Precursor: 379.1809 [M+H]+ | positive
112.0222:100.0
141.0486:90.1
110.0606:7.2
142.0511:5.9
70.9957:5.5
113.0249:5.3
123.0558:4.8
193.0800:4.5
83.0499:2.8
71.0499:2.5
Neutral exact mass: 378.1726. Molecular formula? C18H26N4O3S. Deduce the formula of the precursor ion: C18H27N4O3S+. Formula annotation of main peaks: 193.0800 C10H13N2S+; 141.0486 C6H9N2S+; 123.0558 C6H7N2O+; 112.0222 C5H6NS+. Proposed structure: o1nc(C2CCCO2)nc1C1(OCC)CCN(Cc2csc(C)n2)CC1. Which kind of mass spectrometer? Bruker timsTOF Pro 2. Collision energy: 40 eV. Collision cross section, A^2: 197.8.
